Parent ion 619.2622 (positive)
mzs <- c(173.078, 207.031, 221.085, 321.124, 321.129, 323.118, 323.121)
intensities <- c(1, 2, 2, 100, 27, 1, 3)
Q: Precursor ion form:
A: [2M+Na]+
Q: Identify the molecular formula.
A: C14H22N2O3S
Q: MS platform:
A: Bruker timsTOF Pro 2
Q: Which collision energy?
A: 40 eV
Q: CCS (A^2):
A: 236.7
